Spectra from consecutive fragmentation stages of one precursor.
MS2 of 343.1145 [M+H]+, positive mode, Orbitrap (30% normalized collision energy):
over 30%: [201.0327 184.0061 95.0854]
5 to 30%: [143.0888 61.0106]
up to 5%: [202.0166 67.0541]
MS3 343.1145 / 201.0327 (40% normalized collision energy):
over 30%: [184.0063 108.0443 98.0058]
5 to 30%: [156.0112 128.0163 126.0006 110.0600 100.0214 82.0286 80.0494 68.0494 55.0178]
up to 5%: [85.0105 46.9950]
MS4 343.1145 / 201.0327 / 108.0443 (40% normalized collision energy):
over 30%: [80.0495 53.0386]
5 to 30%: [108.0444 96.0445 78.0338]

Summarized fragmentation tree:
C15H23N2O3S2+, minus C8H14S gives C7H9N2O3S+, minus CH3NO2S gives C6H6NO+
formula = C15H22N2O3S2
smiles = CSCC1CCC(NC(=O)c2ncccc2S(C)(=O)=O)CC1
